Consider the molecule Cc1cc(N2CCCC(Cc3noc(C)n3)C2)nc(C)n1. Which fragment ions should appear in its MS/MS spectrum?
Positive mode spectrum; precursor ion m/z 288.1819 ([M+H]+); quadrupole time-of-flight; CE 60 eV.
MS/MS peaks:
m/z 107.0612, Int. 38 C6H7N2+
m/z 108.0690, Int. 58 C6H8N2+
m/z 136.0883, Int. 100 C7H10N3+
m/z 150.1040, Int. 50 C8H12N3+
m/z 162.1037, Int. 42 C9H12N3+
m/z 190.1349, Int. 43 C11H16N3+
m/z 204.1503, Int. 17 C12H18N3+
m/z 231.1617, Int. 23
Collision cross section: 168.9
